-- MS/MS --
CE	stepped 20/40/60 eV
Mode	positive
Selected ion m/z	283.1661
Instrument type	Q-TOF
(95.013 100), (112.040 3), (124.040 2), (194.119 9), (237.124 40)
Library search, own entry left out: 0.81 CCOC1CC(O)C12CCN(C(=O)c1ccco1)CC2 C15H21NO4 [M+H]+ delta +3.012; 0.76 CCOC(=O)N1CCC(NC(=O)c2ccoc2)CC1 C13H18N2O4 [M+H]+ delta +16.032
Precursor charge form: [M+H]+
Molecular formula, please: C14H22N2O4
What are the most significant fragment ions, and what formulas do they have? 237.124 C12H17N2O3+; 194.119 C11H16NO2+; 112.040 C5H6NO2+; 95.013 C5H3O2+
Annotated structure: CCOC(=O)NC(CNC(=O)c1ccco1)CC(C)C
